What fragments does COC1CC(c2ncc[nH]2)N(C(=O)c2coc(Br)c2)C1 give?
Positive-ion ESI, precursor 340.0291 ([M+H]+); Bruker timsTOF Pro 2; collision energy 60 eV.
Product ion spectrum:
119.0613:100 172.9240:82 116.9343:36 144.9292:28 78.0342:25 95.0608:16 69.0450:3 123.0561:2
